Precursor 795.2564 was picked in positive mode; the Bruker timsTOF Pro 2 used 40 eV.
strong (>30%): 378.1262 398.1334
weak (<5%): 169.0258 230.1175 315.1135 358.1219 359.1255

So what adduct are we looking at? [2M+H]+. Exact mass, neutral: 397.1249. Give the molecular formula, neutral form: C18H18F3N3O4. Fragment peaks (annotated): 378.1262 C18H18F2N3O4+. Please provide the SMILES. COc1c(C(=O)N2CCCC(c3cccc(C(F)(F)F)c3)C2)[nH]c(=O)[nH]c1=O.
